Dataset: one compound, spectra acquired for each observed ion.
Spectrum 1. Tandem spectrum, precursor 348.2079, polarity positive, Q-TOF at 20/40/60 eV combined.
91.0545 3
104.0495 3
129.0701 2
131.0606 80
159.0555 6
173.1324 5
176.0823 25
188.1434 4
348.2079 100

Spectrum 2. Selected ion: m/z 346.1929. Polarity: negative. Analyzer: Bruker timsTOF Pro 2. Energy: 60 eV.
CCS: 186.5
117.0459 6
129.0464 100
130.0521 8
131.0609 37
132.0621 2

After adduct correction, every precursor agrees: 347.2006 from 348.2079 as [M+H]+; 347.2002 from 346.1929 as [M-H]-.
formula	C22H25N3O
fragments	from the [M-H]- precursor, 131.0609 C8H7N2-, 129.0464 C8H5N2-, 117.0459 C7H5N2-
smiles	CC(C)c1ccc2c(c1)C(NC(=O)Cc1c[nH]c3ncccc13)CCC2
